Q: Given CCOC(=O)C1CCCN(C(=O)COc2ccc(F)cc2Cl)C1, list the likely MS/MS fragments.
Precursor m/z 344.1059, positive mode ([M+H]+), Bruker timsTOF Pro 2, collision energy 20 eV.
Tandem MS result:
152.071 821
156.102 131 C8H14NO2+
199.121 81 C10H17NO3+
270.070 348 C13H14ClFNO2+
298.065 524 C14H14ClFNO3+
344.107 999 C16H20ClFNO4+
Ion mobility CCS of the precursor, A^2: 175.8
